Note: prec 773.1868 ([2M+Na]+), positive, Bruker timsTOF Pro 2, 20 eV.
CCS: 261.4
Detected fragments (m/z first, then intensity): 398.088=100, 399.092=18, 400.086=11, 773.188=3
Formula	C18H18ClN3O4
Precursor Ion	C36H36Cl2N6NaO8+
